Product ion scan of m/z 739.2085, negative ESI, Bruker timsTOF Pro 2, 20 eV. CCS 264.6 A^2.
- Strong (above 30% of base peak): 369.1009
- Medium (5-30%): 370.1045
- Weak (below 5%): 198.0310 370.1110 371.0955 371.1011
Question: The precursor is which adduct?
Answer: [2M-H]-
Question: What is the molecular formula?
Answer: C20H19ClN2O3
Question: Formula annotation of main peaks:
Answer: 369.1009 C20H18ClN2O3-
Question: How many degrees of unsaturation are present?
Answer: 12
